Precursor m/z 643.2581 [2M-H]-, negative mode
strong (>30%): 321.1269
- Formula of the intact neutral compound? C16H19FN2O4
- Instrument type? Bruker timsTOF Pro 2
- Which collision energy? 20 eV
- CCS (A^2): 243.3
